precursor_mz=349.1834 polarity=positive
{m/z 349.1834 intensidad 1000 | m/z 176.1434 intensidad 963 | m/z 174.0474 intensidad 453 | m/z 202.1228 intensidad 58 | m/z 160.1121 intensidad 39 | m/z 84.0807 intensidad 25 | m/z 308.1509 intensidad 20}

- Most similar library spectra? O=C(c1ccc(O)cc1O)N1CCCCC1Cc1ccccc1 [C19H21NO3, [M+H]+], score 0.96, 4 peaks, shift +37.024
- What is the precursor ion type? [M+H]+
- What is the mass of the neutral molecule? 348.1762
- Formula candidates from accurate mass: C18H22F2N4O (-0.1 ppm), C20H26ClFN2 (-2.1 ppm), C21H21FN4 (+3.2 ppm), C11H19F3N10 (+4.3 ppm); 21 CHNOPSFCl formulas within 5 ppm
- Give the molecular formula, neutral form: C18H22F2N4O
- Identify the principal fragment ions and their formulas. 202.1228 C13H16NO+; 176.1434 C12H18N+; 174.0474 C6H6F2N3O+; 160.1121 C11H14N+
- What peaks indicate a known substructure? 84.0807 = tetrahydropyridinium (piperidine type)
- Compound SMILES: c1ccc(C2CCN(C(=O)Nc3ccn(CC(F)F)n3)CC2)c(C)c1
- Instrument: Orbitrap ID-X
- Energy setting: NCE 20%
